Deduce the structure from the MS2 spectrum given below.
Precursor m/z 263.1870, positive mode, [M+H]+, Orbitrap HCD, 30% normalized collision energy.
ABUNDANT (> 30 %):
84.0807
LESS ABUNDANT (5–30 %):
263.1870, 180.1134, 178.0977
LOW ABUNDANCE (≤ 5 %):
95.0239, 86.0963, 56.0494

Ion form [M+H]+; neutral M computed as 263.1870 - 1.0073 = 262.1797.
Formula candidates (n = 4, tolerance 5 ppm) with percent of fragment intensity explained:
C14H22N4O +1.4 ppm, 100%
C11H23FN4O2 -3.0 ppm, 85%
C12H27N2O2P -4.9 ppm, 85%
Given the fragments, C14H22N4O is the most plausible formula (+1.4 ppm; RDBE 6).
Fragment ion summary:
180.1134 C9H14N3O+, loss of C5H9N
178.0977 C9H12N3O+, loss of C5H11N
84.0807 C5H10N+, loss of C9H13N3O; tetrahydropyridinium (piperidine type)
Hence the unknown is O=C(NCC1(C)CC1)c1cnn(C2CCCNC2)c1, corresponding to C14H22N4O.
